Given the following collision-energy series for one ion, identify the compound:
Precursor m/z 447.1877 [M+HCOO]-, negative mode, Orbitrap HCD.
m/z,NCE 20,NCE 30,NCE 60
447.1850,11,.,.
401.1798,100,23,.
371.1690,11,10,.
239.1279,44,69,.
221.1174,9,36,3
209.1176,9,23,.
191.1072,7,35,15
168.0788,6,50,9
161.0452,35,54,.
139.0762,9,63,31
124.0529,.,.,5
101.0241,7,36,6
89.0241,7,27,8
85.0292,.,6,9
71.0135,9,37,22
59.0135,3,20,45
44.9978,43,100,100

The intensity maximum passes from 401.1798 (C19H29O9-) at low energy to 44.9978 (CHO2-) at high energy.
Fragmentation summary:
401.1798 C19H29O9-; 371.1690 C18H27O8-; 239.1279 C13H19O4-; 221.1174 C13H17O3-; 209.1176 C12H17O3-; 191.1072 C12H15O2-; 168.0788 C9H12O3-; 161.0452 C6H9O5-
Which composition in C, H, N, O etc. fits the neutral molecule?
C19H30O9
Class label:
Fatty acyl glycosides
2D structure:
CC(C=CC1(O)C2(C)COC1(C)CC(=O)C2)OC1OC(CO)C(O)C(O)C1O
Substance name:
Spionoside B
Common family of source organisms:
Capparaceae
